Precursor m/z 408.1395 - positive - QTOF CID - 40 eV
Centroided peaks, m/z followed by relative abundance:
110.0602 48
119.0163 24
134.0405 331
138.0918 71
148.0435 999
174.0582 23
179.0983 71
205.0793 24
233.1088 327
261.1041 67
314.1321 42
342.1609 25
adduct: [M+H]+
neutral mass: 407.1315
precursor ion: C19H23FN3O4S+
formula: C19H22FN3O4S
groups: amide; lactam; nitrile; benzene ring; aryl fluoride
smiles: CCN(Cc1ccc(C#N)cc1F)C(=O)C1CC(=O)N(C2CCS(=O)(=O)C2)C1
